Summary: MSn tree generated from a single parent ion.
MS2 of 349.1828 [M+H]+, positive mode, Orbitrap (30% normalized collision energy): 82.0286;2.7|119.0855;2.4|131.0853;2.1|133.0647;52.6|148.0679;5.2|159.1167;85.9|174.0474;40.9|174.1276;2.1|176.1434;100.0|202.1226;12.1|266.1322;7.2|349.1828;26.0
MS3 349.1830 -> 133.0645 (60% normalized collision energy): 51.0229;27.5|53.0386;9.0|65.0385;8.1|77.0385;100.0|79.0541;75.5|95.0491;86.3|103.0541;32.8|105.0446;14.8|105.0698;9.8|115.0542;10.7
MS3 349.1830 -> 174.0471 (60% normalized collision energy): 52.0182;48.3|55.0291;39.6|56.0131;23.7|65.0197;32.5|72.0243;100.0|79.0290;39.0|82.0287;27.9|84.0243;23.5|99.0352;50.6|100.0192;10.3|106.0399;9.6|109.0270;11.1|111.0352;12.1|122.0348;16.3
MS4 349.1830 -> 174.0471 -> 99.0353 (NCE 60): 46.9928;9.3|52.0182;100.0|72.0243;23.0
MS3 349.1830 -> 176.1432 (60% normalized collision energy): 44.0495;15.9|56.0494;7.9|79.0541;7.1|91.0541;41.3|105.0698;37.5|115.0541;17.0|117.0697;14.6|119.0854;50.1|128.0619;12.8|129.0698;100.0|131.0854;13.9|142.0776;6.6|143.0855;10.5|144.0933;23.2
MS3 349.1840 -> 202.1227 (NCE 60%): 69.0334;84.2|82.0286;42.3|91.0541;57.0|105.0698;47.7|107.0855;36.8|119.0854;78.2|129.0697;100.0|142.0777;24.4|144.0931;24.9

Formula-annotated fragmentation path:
C18H23F2N4O+ -(C12H17N)-> C6H6F2N3O+
C18H23F2N4O+ -(C6H5F2N3O)-> C12H18N+
C18H23F2N4O+ -(C5H7F2N3)-> C13H16NO+
Formula	C18H22F2N4O
Smiles	Cc1cc(C)cc(C2CCN(C(=O)Nc3cnn(CC(F)F)c3)C2)c1
